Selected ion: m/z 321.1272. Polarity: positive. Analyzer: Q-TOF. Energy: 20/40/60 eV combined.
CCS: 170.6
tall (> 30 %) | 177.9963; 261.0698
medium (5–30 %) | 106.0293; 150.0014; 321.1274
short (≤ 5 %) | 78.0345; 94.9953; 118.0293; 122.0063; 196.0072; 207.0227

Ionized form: [M+H]+
Determine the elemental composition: C16H20N2O3S
Q: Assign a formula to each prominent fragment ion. 261.0698 C13H13N2O2S+, 177.9963 C8H4NO2S+, 150.0014 C7H4NOS+
Resolved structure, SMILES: CCCOC1CCCN(C(=O)c2csc(-c3ccoc3)n2)C1
